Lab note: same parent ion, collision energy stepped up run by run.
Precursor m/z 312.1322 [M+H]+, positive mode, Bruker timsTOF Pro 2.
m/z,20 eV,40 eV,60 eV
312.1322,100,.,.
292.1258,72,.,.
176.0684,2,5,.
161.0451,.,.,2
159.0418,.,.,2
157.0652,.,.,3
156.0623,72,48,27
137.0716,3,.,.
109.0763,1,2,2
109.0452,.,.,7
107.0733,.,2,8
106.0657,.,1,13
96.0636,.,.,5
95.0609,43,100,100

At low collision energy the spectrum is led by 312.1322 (C15H17F3N3O+); at high energy, 95.0609 (C5H7N2+) takes over.
{"fragments": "292.1258 C15H16F2N3O+; 156.0623 C8H8F2N+; 106.0657 C7H8N+; 95.0609 C5H7N2+", "formula": "C15H16F3N3O", "smiles": "Cc1cc(NC(=O)CCc2cnn(C)c2)ccc1C(F)(F)F"}
